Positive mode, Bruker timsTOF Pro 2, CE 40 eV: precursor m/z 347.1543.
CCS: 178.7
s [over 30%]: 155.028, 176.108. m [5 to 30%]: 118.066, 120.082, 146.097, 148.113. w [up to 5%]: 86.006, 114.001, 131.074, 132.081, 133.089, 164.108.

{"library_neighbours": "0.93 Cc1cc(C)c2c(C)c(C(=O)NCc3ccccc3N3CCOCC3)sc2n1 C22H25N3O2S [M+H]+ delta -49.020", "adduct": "[M+H]+", "formula": "C17H22N4O2S", "fragments": "176.108 C11H14NO+, 155.028 C6H7N2OS+, 148.113 C10H14N+, 146.097 C10H12N+, 118.066 C8H8N+", "name": "3-methyl-5-(methylamino)-N-{[2-(morpholin-4-yl)phenyl]methyl}-1,2-thiazole-4-carboxamide", "smiles": "CNc1snc(C)c1C(=O)NCc1ccccc1N1CCOCC1"}
